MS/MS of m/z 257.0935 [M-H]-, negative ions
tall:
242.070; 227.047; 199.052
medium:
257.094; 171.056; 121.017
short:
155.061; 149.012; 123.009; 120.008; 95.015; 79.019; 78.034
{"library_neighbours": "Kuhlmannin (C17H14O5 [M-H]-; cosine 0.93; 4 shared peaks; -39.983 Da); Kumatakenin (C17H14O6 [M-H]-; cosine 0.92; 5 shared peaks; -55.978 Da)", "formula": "C14H14N2O3", "smiles": "COc1ccc(NC(=O)c2ccncc2)cc1OC", "instrument": "Bruker timsTOF Pro 2", "collision_energy": "stepped 20/40/60 eV", "ccs": "162.2"}
